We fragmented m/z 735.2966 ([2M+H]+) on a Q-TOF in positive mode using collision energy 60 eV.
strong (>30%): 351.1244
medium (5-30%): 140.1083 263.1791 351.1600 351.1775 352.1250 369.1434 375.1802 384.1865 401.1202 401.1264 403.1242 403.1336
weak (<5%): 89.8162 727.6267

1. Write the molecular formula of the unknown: C19H18FN5O2
2. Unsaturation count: 13
3. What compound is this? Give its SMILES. NC(=O)c1cnn2c(C(=O)N3CCCC3Cc3ccc(F)cc3)ccnc12
